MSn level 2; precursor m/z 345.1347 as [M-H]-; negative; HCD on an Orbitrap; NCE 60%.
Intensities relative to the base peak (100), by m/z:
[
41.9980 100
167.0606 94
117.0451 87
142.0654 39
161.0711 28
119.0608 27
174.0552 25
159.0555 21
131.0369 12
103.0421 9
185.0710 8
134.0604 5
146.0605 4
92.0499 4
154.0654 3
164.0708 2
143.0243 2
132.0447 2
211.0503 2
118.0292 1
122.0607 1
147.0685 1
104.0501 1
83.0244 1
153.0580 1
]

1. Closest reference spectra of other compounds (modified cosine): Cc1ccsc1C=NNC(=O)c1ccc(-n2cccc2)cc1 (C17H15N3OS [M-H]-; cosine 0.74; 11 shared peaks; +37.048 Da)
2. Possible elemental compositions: C12H19F5N4O2 (-2.4 ppm), C20H18N4O2 (-2.9 ppm), C12H20ClFN8O (-3.7 ppm), C12H25ClF2N4OS (+4.1 ppm); 39 CHNOPSFCl formulas within 5 ppm
3. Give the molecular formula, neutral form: C20H18N4O2
4. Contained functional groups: amide; benzene ring; pyridine
5. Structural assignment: CC(=O)Nc1ccc(C=NNC(=O)c2cc3ccccc3nc2C)cc1
